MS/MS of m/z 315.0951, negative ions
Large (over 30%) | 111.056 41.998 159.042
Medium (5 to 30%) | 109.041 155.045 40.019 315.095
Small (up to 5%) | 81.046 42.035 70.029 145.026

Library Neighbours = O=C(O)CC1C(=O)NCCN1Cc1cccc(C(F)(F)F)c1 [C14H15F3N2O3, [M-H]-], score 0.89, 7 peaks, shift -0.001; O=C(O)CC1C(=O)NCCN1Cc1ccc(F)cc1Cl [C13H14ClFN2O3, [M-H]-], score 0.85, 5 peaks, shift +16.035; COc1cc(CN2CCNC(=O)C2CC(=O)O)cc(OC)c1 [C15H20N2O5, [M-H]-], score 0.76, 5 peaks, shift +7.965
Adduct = [M-H]-
Neutral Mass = 316.1035
Candidate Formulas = C10H22FN2O4PS (+0.6 ppm), C12H15ClF2N6 (+2.8 ppm), C14H15F3N2O3 (-3.5 ppm), C9H21FN4O3S2 (-4.9 ppm); 32 CHNOPSFCl formulas within 5 ppm
Formula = C14H15F3N2O3
Fragments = 159.042 C8H6F3-, 155.045 C6H7N2O3-, 111.056 C5H7N2O-, 109.041 C5H5N2O-, 81.046 C4H5N2-, 42.035 C2H4N-, 41.998 CNO-, 40.019 C2H2N-
Smiles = O=C(O)CC1C(=O)NCCN1Cc1ccccc1C(F)(F)F
Instrument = Orbitrap ID-X, MSn scans merged into one pseudo-MS2
Collision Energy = NCE 20/30/40/60 merged
